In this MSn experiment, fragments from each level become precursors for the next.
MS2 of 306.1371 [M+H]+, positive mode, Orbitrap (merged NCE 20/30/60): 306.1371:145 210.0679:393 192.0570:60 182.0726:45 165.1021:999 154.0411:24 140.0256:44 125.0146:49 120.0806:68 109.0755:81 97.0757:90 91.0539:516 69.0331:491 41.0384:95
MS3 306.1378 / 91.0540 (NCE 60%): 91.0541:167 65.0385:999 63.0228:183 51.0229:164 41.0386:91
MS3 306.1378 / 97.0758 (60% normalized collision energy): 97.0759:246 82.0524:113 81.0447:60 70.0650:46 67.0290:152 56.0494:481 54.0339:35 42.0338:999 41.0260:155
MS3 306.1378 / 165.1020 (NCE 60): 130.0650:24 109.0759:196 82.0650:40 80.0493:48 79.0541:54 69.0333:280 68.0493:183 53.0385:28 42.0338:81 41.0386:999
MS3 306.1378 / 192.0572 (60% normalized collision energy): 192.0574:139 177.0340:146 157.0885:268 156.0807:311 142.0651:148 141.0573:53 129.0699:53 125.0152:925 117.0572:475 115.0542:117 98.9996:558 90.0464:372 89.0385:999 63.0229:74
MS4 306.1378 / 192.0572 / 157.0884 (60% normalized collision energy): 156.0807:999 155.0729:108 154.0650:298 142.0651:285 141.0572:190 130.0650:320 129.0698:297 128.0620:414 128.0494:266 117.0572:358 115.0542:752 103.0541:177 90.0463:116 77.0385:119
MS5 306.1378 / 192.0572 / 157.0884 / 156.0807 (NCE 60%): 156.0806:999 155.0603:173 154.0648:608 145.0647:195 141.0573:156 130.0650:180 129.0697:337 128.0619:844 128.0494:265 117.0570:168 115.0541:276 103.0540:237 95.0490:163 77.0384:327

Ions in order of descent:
C16H21ClN3O+, minus C9H14ClN3O gives C7H7+
C16H21ClN3O+, minus C11H12ClNO gives C5H9N2+
C16H21ClN3O+, minus C7H8ClN gives C9H13N2O+
C16H21ClN3O+, minus C5H10N2O gives C11H11ClN+, minus Cl gives C11H11N+, minus H gives C11H10N+
Anyone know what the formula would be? C16H20ClN3O
What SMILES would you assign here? Cc1ccc(Cl)cc1NC(=O)C(C)Cn1nc(C)cc1C
